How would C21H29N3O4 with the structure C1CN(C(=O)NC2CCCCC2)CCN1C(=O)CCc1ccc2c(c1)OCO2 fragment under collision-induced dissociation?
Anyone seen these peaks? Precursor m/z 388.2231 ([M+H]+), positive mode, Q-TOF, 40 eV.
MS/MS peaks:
LARGE [over 30%] | 87.092 [C4H11N2+]	135.045 [C8H7O2+]
MEDIUM [5 to 30%] | 263.140 [C14H19N2O3+]	113.072 [C5H9N2O+]
SMALL [up to 5%] | 289.119 [C15H17N2O4+]
